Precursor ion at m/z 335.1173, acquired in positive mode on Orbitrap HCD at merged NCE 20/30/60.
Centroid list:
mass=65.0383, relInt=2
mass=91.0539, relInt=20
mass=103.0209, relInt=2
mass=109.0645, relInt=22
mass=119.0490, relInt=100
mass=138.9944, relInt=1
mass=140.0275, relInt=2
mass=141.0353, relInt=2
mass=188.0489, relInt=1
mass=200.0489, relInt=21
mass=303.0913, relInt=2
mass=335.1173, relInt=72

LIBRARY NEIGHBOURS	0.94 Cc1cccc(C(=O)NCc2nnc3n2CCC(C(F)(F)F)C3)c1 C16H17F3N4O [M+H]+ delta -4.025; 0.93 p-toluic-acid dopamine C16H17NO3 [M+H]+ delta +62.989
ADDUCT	[M+H]+
FORMULA	C15H18N4O3S
FRAGMENTS	200.0489 C7H10N3O2S+, 119.0490 C8H7O+, 91.0539 C7H7+
SMILES	COC(=O)CSc1nnc(CNC(=O)c2cccc(C)c2)n1C
